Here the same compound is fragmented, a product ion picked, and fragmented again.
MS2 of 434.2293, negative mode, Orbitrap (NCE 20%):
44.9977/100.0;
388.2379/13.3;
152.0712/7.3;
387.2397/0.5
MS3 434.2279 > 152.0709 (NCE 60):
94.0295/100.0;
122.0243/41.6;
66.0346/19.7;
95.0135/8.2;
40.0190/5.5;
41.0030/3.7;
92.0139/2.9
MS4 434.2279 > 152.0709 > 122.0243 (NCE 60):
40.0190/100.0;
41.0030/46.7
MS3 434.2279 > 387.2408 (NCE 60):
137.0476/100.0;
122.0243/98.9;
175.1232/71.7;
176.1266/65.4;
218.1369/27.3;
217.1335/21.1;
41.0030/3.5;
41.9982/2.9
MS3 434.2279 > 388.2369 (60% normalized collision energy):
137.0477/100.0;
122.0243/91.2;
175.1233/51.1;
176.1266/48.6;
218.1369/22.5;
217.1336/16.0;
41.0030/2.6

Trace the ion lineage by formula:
C22H32N3O6- -(C14H22N2O4)-> C8H10NO2- -(C2H6)-> C6H4NO2-
C22H32N3O6- -(NO2)-> C22H32N2O4-
{"adduct": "[M+HCOO]-", "formula": "C21H31N3O4", "smiles": "COc1cccc(NC(=O)NC2CC3CCC(C2)N3C2CCOCC2)c1OC"}
